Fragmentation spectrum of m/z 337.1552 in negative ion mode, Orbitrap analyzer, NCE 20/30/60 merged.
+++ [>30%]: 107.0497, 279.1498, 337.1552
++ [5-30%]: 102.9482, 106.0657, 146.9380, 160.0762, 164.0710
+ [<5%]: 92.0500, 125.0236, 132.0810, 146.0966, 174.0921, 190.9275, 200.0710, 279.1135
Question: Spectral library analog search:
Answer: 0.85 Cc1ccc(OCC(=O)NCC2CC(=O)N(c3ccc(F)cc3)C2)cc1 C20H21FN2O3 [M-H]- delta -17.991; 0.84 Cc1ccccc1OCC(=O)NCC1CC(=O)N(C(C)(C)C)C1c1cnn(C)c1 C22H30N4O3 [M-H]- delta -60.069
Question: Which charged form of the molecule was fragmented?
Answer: [M-H]-
Question: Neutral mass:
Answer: 338.1630
Question: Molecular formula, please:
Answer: C20H22N2O3
Question: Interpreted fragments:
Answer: 279.1498 C18H19N2O-, 107.0497 C7H7O-, 106.0657 C7H8N-
Question: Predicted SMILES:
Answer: O=C(COc1ccccc1C)NCC1CC(=O)N(c2ccccc2)C1
